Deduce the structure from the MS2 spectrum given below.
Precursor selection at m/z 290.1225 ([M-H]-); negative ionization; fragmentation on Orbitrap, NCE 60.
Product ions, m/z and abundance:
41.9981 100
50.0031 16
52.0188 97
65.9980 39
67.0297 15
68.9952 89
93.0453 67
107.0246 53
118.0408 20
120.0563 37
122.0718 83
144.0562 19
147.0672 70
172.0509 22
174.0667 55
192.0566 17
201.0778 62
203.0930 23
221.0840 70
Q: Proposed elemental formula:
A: C11H16F3N5O
Q: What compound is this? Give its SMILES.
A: NCCC(NC(=O)c1n[nH]c2c1CNCC2)C(F)(F)F
